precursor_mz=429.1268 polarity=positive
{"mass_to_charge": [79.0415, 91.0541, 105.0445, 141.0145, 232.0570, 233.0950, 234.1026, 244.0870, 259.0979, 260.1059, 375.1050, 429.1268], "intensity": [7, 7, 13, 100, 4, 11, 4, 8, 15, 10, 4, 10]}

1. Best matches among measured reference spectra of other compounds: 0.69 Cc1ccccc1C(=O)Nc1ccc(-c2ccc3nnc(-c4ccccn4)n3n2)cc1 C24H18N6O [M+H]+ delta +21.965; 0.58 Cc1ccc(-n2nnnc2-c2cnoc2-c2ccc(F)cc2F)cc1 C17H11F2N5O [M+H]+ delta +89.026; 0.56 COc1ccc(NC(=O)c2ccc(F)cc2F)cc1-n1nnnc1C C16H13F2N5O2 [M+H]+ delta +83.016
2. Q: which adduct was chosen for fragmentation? [M+H]+
3. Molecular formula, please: C23H14F2N6O
4. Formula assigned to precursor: C23H15F2N6O+
5. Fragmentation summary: 232.0570 C13H8F2NO+; 141.0145 C7H3F2O+
6. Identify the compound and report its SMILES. O=C(Nc1cccc(-c2ccc3nnc(-c4ccncc4)n3n2)c1)c1c(F)cccc1F
7. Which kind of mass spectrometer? Orbitrap ID-X
8. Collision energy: NCE 60%
